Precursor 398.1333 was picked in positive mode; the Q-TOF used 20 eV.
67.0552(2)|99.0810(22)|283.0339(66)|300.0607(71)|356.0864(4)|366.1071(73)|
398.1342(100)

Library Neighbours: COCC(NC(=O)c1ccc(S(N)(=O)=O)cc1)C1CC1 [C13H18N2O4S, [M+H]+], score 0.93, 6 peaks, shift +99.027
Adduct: [M+H]+
Formula: C18H18F3N3O4
Precursor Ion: C18H19F3N3O4+
Smiles: COCC(NC(=O)c1ccc(-n2ncc(C(=O)O)c2C(F)(F)F)cc1)C1CC1
